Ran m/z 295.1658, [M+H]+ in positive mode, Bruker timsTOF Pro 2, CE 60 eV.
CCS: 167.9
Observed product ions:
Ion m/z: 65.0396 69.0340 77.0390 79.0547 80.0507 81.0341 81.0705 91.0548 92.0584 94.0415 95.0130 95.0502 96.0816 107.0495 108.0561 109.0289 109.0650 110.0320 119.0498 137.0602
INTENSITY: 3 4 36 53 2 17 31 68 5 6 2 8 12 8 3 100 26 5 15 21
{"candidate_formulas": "C15H22N2O4 (+1.9 ppm), C16H23FN2S (+6.5 ppm), C15H25ClF2O (+7.9 ppm); 21 CHNOPSFCl formulas within 10 ppm", "formula": "C15H22N2O4", "fragments": "109.0289 C6H5O2+; 91.0548 C7H7+; 79.0547 C6H7+", "rdbe": "6", "smiles": "N1(C(=O)c2occc2C(C)C)CCCC(O)(CC(N)=O)C1", "name": "2-{3-hydroxy-1-[3-(propan-2-yl)furan-2-carbonyl]piperidin-3-yl}acetamide"}
